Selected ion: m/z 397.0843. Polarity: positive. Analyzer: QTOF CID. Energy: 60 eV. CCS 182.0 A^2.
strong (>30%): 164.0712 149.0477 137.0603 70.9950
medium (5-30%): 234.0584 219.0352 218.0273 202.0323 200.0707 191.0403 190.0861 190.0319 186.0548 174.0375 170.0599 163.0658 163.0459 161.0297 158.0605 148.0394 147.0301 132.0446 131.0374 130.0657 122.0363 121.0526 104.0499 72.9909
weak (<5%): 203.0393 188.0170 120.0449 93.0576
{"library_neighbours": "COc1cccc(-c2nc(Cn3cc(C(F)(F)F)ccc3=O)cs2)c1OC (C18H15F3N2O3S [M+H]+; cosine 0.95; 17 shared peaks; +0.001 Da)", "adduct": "[M+H]+", "formula": "C18H15F3N2O3S", "fragments": "234.0584 C12H12NO2S+, 202.0323 C11H8NOS+, 190.0319 C10H8NOS+, 137.0603 C8H9O2+, 122.0363 C7H6O2+", "smiles": "COc1cccc(-c2nc(Cn3cccc(C(F)(F)F)c3=O)cs2)c1OC"}
